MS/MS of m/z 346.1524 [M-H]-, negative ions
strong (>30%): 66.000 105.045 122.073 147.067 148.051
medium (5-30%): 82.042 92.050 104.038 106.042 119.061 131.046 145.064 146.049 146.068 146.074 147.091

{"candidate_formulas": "C16H21N5O4 (+0.9 ppm), C14H26FN5S2 (-4.9 ppm), C19H23ClFN3 (+9.3 ppm); 46 CHNOPSFCl formulas within 10 ppm", "formula": "C16H21N5O4", "precursor_ion": "C16H20N5O4-", "fragments": "106.042 C5H4N3-; 105.045 C6H5N2-; 92.050 C6H6N-; 82.042 C3H4N3-; 66.000 C3NO-", "smiles": "CCCOC(=O)CCNC(=O)c1cc(=O)n(-c2nc(C)cc(C)n2)[nH]1", "instrument": "Bruker timsTOF Pro 2", "collision_energy": "60 eV", "ccs": "187.8"}
